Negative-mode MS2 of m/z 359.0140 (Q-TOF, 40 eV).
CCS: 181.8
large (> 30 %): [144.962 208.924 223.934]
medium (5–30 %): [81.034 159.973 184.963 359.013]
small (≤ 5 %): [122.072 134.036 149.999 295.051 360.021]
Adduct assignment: [M-H]-. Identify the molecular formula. C13H14Cl2N4O2S. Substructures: sulfonamide, benzene ring, piperidine, aryl chloride. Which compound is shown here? 1-(3,5-dichlorobenzenesulfonyl)-3-(4H-1,2,4-triazol-3-yl)piperidine. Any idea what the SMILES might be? O=S(=O)(c1cc(Cl)cc(Cl)c1)N1CCCC(c2nnc[nH]2)C1.
